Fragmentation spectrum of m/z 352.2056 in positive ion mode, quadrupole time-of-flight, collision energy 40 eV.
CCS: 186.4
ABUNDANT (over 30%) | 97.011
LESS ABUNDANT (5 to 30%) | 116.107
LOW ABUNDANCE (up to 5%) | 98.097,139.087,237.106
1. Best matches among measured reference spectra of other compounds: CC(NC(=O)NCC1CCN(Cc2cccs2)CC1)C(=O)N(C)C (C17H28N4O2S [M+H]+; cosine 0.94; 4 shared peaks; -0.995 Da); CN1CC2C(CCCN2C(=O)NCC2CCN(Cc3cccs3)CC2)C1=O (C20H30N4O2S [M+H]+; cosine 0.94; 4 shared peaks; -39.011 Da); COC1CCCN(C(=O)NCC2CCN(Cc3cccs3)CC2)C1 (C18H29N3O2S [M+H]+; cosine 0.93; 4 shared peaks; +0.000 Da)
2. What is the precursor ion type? [M+H]+
3. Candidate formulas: C18H29N3O2S (+0.8 ppm), C17H31ClFNO3 (+1.9 ppm), C15H30FN3O3S (-2.5 ppm), C20H27F2NO2 (-7.6 ppm); 30 CHNOPSFCl formulas within 10 ppm
4. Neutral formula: C18H29N3O2S
5. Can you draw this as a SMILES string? CC(O)C1CCN(C(=O)NCC2CCN(Cc3cccs3)CC2)C1
